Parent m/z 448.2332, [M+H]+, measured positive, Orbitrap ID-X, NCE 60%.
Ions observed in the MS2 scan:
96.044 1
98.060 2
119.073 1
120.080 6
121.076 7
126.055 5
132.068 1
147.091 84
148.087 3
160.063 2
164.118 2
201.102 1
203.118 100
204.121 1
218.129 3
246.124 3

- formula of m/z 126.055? C6H8NO2+
- Anyone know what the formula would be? C25H29N5O3
- In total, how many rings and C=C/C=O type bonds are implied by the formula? 14
- Annotation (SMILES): CCC(=O)N1CCc2cc(N3CC(C(=O)N4CCN(c5ccccn5)CC4)CC3=O)ccc21
- What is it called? 1-(1-PROPANOYL-2,3-DIHYDRO-1H-INDOL-5-YL)-4-[4-(PYRIDIN-2-YL)PIPERAZINE-1-CARBONYL]PYRROLIDIN-2-ONE
